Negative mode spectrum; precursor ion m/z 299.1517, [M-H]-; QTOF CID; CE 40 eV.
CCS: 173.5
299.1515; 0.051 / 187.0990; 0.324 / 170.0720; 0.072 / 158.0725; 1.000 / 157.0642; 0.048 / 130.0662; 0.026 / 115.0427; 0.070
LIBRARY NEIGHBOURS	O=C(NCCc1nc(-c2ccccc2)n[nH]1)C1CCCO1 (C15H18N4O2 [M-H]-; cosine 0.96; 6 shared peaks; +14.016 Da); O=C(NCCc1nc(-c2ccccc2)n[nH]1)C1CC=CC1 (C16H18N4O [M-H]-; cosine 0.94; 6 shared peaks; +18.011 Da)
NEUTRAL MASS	300.1586
CANDIDATE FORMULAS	C9H20N10S (-1.1 ppm), C16H20N4O2 (+1.2 ppm), C8H24N6O4S (+3.3 ppm); 25 CHNOPSFCl formulas within 10 ppm
FORMULA	C16H20N4O2
FRAGMENTS	187.0990 C10H11N4-; 170.0720 C10H8N3-; 158.0725 C9H8N3-
SMILES	CC1CCC(C(=O)NCCc2nc(-c3ccccc3)n[nH]2)O1
